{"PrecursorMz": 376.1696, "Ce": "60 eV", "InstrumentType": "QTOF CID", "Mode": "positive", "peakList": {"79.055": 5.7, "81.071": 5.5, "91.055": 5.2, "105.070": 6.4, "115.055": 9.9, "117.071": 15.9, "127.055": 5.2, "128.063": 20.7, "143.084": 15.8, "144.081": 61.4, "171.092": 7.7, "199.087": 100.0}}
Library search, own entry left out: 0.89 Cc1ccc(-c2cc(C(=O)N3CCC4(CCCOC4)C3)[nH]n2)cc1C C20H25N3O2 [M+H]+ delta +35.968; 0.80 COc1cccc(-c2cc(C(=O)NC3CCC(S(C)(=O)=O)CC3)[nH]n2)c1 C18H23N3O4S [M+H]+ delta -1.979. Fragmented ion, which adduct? [M+H]+. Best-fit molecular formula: C19H25N3O3S. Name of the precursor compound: 3-(3,4-dimethylphenyl)-N-(4-methanesulfonylcyclohexyl)-1H-pyrazole-5-carboxamide. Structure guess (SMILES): Cc1ccc(-c2cc(C(=O)NC3CCC(S(C)(=O)=O)CC3)[nH]n2)cc1C.
